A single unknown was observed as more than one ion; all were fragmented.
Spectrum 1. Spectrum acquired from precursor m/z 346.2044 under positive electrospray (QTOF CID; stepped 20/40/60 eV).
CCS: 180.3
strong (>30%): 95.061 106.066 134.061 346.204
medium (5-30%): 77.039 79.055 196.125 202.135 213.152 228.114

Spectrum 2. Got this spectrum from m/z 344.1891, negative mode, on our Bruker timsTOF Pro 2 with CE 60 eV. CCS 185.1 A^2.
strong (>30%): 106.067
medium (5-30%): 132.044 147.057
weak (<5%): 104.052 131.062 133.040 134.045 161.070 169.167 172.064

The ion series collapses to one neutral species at 345.1971 from 346.2044 as [M+H]+; 345.1964 from 344.1891 as [M-H]-.
Formula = C18H24FN5O
Fragments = from the [M+H]+ precursor, 228.114 C13H14N3O+, 213.152 C10H18FN4+, 134.061 C8H8NO+, 106.066 C7H8N+, 95.061 C5H7N2+
Smiles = c1(CN2CC(F)CC2CNC(=O)c2cc[nH]c2C2CC2)ccnn1C
